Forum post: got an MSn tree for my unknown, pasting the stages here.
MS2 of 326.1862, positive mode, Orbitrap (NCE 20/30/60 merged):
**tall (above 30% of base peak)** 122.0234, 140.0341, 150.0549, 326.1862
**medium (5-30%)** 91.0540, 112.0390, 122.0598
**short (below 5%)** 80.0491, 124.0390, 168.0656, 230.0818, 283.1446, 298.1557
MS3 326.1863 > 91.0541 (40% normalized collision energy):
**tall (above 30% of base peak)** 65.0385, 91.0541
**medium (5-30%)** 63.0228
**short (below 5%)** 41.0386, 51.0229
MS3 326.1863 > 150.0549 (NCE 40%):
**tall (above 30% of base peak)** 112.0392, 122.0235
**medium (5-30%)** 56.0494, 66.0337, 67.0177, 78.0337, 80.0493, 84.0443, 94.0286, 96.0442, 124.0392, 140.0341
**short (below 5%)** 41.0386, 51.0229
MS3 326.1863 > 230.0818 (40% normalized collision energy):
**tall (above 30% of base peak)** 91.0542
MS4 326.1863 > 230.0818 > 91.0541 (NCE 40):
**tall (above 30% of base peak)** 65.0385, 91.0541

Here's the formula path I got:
C19H24N3O2+ -(C12H17N3O2)-> C7H7+
C19H24N3O2+ -(C11H16N2)-> C8H8NO2+
1. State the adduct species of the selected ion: [M+H]+
2. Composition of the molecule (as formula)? C19H23N3O2
3. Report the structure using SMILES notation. CCOc1ncccc1C(=O)N1CCN(Cc2ccccc2)CC1
